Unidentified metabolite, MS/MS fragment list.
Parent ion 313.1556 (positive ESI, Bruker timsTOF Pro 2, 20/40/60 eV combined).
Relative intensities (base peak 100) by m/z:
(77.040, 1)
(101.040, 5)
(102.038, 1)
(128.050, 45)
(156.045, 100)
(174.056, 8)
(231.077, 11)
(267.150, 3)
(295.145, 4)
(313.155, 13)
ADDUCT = [M+H]+
NEUTRAL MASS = 312.1474
PRECURSOR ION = C18H21N2O3+
FRAGMENTS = 231.077 C12H11N2O3+; 156.045 C10H6NO+; 128.050 C9H6N+
FORMULA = C18H20N2O3
RDBE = 10
GROUPS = carboxylic acid; amide; benzene ring; pyridine
SMILES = O=C(O)CN(C(=O)c1cccc2cccnc12)C1CCCCC1
NAME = 2-[N-cyclohexyl-1-(quinolin-8-yl)formamido]acetic acid
